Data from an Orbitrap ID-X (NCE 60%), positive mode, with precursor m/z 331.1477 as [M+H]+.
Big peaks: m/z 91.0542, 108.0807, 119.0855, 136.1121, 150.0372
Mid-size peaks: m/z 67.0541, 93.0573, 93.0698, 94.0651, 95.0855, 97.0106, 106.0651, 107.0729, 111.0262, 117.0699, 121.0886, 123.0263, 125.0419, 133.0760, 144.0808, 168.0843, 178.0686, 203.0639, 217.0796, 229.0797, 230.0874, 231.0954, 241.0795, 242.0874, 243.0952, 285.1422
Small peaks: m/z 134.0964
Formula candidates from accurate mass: C12H21F3N2O5 (+0.5 ppm), C18H22N2O2S (+0.7 ppm), C17H27ClO2S (-4.9 ppm); 30 CHNOPSFCl formulas within 5 ppm. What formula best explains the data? C18H22N2O2S. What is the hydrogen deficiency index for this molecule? 9. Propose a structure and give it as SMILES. c1(C)ccc(Nc2nc(C3(C)CC(CCC)C(=O)O3)cs2)cc1.
